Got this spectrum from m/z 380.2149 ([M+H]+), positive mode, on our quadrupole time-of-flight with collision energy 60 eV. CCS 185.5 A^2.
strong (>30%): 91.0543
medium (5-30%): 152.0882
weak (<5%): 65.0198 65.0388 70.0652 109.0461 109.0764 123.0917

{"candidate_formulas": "C11H29F3N7O2P (+1.0 ppm), C20H27F2N3O2 (+1.3 ppm), C23H26FN3O (+4.3 ppm), C13H24F3N9O (+5.4 ppm), C17H31F2N3O2S (-7.6 ppm); 45 CHNOPSFCl formulas within 10 ppm", "formula": "C20H27F2N3O2", "precursor_ion": "C20H28F2N3O2+", "diagnostic_ions": "91.0543 = benzyl/tropylium", "groups": "tertiary amine; benzene ring; morpholine; pyrazole", "smiles": "Cc1nn(Cc2ccccc2)c(C)c1C1COCCN1CCOCC(F)F"}
